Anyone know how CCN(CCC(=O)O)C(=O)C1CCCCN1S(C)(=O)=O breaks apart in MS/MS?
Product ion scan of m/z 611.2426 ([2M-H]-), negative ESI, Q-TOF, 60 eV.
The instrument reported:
masses = { 63.962,78.986,116.071,153.103,155.119,188.038,225.124,227.140,233.097,305.117 };
heights = { 7,100,15,18,16,3,16,22,20,10 };
